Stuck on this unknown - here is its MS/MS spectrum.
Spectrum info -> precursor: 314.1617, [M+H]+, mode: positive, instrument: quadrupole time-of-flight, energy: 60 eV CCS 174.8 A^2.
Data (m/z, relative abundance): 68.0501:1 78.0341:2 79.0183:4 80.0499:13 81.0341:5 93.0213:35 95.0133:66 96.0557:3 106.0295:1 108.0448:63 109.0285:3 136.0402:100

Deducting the [M+H]+ adduct from the precursor gives 314.1617 - 1.0073 = 313.1544 Da.
10 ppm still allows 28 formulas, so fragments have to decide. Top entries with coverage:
C16H19N5O2 +1.8 ppm, 100%
C13H20FN5O3 -1.9 ppm, 100%
C14H24N3O3P -3.5 ppm, 100%
C11H20ClN9 +4.5 ppm, 100%
C15H23NO6 +6.0 ppm, 100%
Tie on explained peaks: C16H19N5O2 vs C11H20ClN9. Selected C16H19N5O2 at +1.8 ppm, RDBE 10.
Explaining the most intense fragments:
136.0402 C7H6NO2+, loss of C9H14N4
108.0448 C6H6NO+, loss of C10H14N4O
96.0557 C4H6N3+, loss of C12H14N2O2
81.0341 C5H5O+, loss of C11H15N5O
80.0499 C5H6N+, loss of C11H14N4O2
79.0183 C5H3O+, loss of C11H17N5O
This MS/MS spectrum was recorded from COc1ccc(C(=O)N2CCC(Nc3cccnn3)CC2)cn1, which has the formula C16H19N5O2.
